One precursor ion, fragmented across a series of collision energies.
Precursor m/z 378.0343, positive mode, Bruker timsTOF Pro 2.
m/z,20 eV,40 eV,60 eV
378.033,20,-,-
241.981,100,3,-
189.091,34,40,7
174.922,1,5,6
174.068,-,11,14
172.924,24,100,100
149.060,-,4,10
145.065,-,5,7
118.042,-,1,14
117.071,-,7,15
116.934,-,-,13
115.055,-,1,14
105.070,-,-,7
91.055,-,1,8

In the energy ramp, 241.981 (C9H9BrNO2+) starts as the base peak and 172.924 (C5H2BrO2+) ends as it.
- Adduct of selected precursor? [M+H]+
- Annotated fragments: 241.981 C9H9BrNO2+; 189.091 C12H13O2+; 174.068 C11H10O2+; 172.924 C5H2BrO2+; 118.042 C8H6O+; 117.071 C9H9+; 116.934 C3H2Br+; 115.055 C9H7+
- Identify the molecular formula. C17H16BrNO4
- Structure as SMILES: O=C(c1occc1Br)N1CCCC1c1cccc2c1OCCO2
